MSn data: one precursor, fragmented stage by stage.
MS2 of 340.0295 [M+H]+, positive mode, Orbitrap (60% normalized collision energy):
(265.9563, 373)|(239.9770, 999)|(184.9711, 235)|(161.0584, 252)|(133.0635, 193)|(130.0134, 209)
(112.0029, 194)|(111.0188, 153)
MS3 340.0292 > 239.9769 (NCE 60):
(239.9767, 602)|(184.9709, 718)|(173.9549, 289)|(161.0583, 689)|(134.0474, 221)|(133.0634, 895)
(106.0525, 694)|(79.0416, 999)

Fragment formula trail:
C13H15BrN3O3+ -(C5H8O2)-> C8H7BrN3O+
Identify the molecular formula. C13H14BrN3O3
SMILES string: CCOc1nc(C(=O)N(CC)c2ccc(Br)cn2)co1
